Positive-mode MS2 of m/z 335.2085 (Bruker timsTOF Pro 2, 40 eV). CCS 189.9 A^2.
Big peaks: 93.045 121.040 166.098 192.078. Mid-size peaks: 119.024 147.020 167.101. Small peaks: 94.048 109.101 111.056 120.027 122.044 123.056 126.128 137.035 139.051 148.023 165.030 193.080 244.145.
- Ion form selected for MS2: [M+H]+
- What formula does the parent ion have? C17H27N4O3+
- Lost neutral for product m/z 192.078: C8H17NO
- Top-ranked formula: C17H26N4O3
- RDB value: 7
- Best-matching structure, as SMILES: CN(C)C(=O)c1cc(NC(=O)NC2CC(C)(C)OC2(C)C)ccn1
